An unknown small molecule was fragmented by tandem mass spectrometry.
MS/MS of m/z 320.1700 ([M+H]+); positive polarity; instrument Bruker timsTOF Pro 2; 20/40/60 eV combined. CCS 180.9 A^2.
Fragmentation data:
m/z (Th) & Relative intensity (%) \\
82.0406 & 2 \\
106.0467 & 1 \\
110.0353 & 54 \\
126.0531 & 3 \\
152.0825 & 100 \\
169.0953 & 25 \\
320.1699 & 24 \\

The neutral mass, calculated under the [M+H]+ assumption, is 320.1700 - 1.0073 = 319.1627 Da.
formula_candidates=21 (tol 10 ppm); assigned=C13H20F3N5O; error=+2.3 ppm; rdbe=5
Annotated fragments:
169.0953 C6H12F3N2+, loss of C7H9N3O
152.0825 C7H10N3O+, loss of C6H11F3N2
126.0531 C4H7F3N+, loss of C9H14N4O
110.0353 C4H4N3O+, loss of C9H17F3N2
Everything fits N-(1-propyl-1H-pyrazol-4-yl)-4-(2,2,2-trifluoroethyl)piperazine-1-carboxamide, C13H20F3N5O, SMILES CCCn1cc(NC(=O)N2CCN(CC(F)(F)F)CC2)cn1.
Remember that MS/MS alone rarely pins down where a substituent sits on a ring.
